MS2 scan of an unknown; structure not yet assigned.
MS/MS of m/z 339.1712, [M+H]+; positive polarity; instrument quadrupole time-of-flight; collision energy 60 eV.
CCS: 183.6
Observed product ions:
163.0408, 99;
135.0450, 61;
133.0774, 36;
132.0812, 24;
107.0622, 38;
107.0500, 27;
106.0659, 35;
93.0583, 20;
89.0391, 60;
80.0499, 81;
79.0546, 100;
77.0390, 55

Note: [M+H]+ assumed; M = 339.1712 - 1.0073 = 338.1639 Da.
45 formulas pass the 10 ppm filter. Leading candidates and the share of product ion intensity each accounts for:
C13H22N8OS +0.6 ppm, 100%
C17H23FN2O4 -0.8 ppm, 100%
C20H22N2O3 +2.6 ppm, 100%
C17H26N2O3S -7.4 ppm, 100%
Rather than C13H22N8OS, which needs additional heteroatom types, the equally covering C20H22N2O3 is selected (+2.6 ppm, RDBE 11).
Can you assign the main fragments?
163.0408 C9H7O3+, loss of C11H16N2
135.0450 C8H7O2+, loss of C12H16N2O
107.0622 C6H7N2+, loss of C14H16O3
89.0391 C7H5+, loss of C13H18N2O3
80.0499 C5H6N+, loss of C15H17NO3
79.0546 C6H7+, loss of C14H16N2O3
77.0390 C6H5+, loss of C14H18N2O3; phenyl
Result: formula C20H22N2O3, SMILES O=C(O)Cc1cccc(C(=O)N2CCCCCC2c2ccncc2)c1
